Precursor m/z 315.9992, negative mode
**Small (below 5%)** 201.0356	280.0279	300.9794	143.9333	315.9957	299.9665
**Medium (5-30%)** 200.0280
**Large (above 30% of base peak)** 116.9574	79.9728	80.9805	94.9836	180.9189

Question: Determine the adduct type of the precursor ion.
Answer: [M-H]-
Question: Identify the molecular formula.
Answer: C11H12ClN3O2S2
Question: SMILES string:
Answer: CN(C)c1ccc(NS(=O)(=O)c2ccc(Cl)s2)cn1
Question: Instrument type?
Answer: Bruker timsTOF Pro 2
Question: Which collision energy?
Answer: 40 eV
Question: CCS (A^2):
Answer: 168.9
